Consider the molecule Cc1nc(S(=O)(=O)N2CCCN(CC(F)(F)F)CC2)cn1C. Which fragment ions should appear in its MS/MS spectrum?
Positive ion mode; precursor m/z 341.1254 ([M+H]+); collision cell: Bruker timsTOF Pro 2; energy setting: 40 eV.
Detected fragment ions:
95.0610 [15] | 126.0535 [21] "C4H7F3N+" | 138.0535 [65] "C5H7F3N+" | 140.0692 [83] "C5H9F3N+" | 159.0232 [100] "C5H7N2O2S+" | 180.0876 [31] | 181.0953 [34] "C7H12F3N2+" | 202.0652 [14] "C7H12N3O2S+"
Ion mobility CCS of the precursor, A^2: 165.3
